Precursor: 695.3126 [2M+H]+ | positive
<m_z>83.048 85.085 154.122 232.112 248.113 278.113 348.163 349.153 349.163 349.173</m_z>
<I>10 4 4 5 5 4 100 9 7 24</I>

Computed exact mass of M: 347.1533
Molecular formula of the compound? C19H22FNO4
Which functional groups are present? amide, benzene ring, morpholine, furan, aryl fluoride
Output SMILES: CC1(C)CN(C(=O)Cc2coc3cc(F)ccc23)CC2(CCOC2)O1
Best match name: 1-{7,7-dimethyl-2,6-dioxa-9-azaspiro[4.5]decan-9-yl}-2-(6-fluoro-1-benzofuran-3-yl)ethan-1-one
MS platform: Bruker timsTOF Pro 2
CE: 40 eV
Collision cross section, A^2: 251.9
